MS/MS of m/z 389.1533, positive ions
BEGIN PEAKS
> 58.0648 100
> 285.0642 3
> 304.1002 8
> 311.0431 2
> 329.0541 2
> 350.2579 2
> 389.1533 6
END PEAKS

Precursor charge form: [M+H]+
How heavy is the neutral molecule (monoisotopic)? 388.1457
What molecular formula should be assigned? C20H24N2O4S
Compound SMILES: N(C(=O)Cc1ccc(NS(=O)(=O)c2cc(C)c(OC)c(C)c2)cc1)C1CC1
MS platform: Orbitrap ID-X
Collision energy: 15% (normalized)
